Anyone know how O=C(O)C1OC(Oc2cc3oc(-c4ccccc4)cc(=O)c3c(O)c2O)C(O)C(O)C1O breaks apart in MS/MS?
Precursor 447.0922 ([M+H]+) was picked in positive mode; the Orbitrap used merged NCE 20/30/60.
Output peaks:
strong (>30%): 271.060
medium (5-30%): 123.007
weak (<5%): 103.054 169.013 253.049 447.093
